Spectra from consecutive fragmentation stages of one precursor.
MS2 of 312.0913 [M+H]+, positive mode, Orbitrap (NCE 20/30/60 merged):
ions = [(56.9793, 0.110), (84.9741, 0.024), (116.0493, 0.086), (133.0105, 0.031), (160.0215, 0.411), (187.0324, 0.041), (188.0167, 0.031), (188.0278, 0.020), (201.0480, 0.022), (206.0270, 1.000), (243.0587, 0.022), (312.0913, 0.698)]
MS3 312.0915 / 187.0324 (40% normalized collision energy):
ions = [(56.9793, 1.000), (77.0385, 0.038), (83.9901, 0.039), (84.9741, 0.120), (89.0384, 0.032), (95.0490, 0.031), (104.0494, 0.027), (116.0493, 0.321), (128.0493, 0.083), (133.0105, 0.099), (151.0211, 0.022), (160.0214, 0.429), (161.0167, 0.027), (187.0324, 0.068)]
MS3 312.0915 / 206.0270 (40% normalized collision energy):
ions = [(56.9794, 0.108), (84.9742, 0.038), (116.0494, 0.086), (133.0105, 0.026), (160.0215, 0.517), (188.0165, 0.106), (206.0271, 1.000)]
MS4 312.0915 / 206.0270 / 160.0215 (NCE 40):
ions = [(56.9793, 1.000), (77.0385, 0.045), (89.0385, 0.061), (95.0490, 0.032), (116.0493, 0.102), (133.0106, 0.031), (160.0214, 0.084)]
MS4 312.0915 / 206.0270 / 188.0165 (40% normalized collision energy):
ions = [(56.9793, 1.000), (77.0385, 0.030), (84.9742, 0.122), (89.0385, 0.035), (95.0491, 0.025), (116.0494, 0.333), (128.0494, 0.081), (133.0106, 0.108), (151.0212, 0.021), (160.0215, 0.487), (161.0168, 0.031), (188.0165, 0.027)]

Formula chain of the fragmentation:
C15H14N5OS+, minus C5H7N3O gives C10H7N2S+
C15H14N5OS+, minus C7H8N gives C8H6N4OS+, minus H2O gives C8H4N4S+
From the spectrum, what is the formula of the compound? C15H13N5OS. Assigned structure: O=C(c1csc(-c2ccccc2)n1)N1CC(n2nccn2)C1.
